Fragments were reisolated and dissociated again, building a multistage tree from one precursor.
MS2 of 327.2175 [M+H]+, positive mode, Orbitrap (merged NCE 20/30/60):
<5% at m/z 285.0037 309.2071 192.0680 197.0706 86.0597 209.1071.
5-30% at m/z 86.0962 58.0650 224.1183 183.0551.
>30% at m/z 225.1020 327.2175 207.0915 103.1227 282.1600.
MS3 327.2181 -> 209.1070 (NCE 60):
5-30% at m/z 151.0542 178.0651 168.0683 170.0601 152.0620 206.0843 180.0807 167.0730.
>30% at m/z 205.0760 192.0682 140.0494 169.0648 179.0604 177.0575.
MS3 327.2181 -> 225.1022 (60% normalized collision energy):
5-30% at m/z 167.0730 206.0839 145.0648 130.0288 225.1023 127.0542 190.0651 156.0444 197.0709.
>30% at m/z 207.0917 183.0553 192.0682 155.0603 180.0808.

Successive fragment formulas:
C19H27N4O+ -(C5H14N2O)-> C14H13N2+
C19H27N4O+ -(C5H14N2)-> C14H13N2O+
Determine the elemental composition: C19H26N4O. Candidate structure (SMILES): CN(C)CCCNC(=O)c1ccccc1-c1n[nH]c2c1CCCC2.
